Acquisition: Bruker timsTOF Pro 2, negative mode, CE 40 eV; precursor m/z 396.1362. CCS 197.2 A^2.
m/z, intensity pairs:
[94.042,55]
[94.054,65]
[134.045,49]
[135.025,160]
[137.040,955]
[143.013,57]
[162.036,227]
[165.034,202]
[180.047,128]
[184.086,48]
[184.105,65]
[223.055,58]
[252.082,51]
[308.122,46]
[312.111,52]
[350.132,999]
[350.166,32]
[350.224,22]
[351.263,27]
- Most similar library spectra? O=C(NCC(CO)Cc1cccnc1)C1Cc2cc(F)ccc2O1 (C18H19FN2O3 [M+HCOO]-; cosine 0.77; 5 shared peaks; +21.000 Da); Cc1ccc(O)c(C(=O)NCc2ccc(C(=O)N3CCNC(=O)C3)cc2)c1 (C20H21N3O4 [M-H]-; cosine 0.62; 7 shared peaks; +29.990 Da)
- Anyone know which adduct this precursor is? [M+HCOO]-
- Anyone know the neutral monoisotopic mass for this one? 351.1383
- Formula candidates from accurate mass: C20H18FN3O2 (-0.9 ppm), C15H19ClFN7 (+1.6 ppm), C21H22NO2P (-2.3 ppm), C10H19F2N9OS (-6.1 ppm); 62 CHNOPSFCl formulas within 10 ppm
- What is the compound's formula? C20H18FN3O2
- Assign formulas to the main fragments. 350.132 C20H17FN3O2-; 180.047 C9H7FNO2-; 162.036 C9H5FNO-
- Top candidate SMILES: O=C(NCc1cnn(Cc2ccccc2)c1)C1Cc2cc(F)ccc2O1
